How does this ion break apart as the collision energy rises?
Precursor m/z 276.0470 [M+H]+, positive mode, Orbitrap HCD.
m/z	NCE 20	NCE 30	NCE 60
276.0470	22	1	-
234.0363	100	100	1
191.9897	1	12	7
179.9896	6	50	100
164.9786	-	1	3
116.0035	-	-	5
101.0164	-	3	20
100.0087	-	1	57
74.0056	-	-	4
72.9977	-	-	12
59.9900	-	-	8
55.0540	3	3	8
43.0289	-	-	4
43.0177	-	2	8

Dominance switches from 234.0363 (C7H12N3O2S2+) to 179.9896 (C3H6N3O2S2+) across the collision energy range.
1. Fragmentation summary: 234.0363 C7H12N3O2S2+, 191.9897 C4H6N3O2S2+, 179.9896 C3H6N3O2S2+, 101.0164 C3H5N2S+, 100.0087 C3H4N2S+, 72.9977 C2H3NS+
2. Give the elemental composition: C9H13N3O3S2
3. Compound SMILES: CC(=O)Nc1ncc(S(=O)(=O)NCC2CC2)s1
